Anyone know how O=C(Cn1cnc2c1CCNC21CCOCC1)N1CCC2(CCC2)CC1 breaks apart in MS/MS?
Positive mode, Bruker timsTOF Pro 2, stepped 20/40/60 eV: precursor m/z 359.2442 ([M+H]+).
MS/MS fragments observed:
96.0814 2 C6H10N+
110.0970 4 C7H12N+
124.1127 5 C8H14N+
138.1285 8 C9H16N+
175.0876 3 C10H11N2O+
272.1765 15 C16H22N3O+
300.2081 28 C18H26N3O+
302.1917 4
312.2079 5 C19H26N3O+
330.2187 79 C19H28N3O2+
342.2194 5 C20H28N3O2+
359.2460 100 C20H31N4O2+
